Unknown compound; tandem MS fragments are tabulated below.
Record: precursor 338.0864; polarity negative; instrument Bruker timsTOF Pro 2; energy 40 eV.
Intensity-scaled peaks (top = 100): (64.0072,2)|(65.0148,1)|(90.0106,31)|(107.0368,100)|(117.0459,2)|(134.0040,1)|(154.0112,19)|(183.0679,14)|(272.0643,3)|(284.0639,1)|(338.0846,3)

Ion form [M-H]-; neutral M computed as 338.0864 + 1.0073 = 339.0937.
formula_candidates=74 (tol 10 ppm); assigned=C17H11F2N5O; error=+1.5 ppm; rdbe=14
Fragment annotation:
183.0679 C10H7N4-, loss of C7H3F2NO
154.0112 C7H2F2NO-, loss of C10H8N4
107.0368 C4H3N4-, loss of C13H7F2NO
Bond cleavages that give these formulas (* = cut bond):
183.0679 *c1cccc(-n2ncc(C#N)c2N)c1
154.0112 *C(=O)Nc1ccc(F)c(F)c1
107.0368 *n1ncc(C#N)c1N
Thus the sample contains 3-(5-amino-4-cyano-1H-pyrazol-1-yl)-N-(3,4-difluorophenyl)benzamide (C17H11F2N5O), drawn as N#Cc1cnn(-c2cccc(C(=O)Nc3ccc(F)c(F)c3)c2)c1N.
